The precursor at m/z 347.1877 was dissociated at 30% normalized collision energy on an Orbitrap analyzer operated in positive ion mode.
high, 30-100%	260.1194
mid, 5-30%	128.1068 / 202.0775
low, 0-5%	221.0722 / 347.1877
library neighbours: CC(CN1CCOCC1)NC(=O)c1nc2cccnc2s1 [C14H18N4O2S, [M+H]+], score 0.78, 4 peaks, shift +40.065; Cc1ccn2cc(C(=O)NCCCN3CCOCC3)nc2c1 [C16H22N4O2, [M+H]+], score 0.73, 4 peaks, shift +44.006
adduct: [M+H]+
candidate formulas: C18H23FN4O2 (-0.2 ppm), C9H25F2N8O2P (-0.6 ppm), C21H22N4O (+3.1 ppm); 22 CHNOPSFCl formulas within 5 ppm
formula: C18H23FN4O2
fragments: 260.1194 C14H15FN3O+, 202.0775 C11H9FN3+, 128.1068 C7H14NO+
smiles: Cc1nc2cc(F)cc(C(=O)NC(C)CN3CCOCC3)c2nc1C
